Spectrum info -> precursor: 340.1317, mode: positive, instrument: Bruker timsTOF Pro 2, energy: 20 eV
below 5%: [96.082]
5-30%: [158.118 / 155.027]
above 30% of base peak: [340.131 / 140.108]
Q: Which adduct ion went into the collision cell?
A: [M+H]+
Q: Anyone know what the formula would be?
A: C17H22ClNO4
Q: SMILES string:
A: COc1ccc(CC(=O)N2CCCC(CCC(=O)O)C2)c(Cl)c1
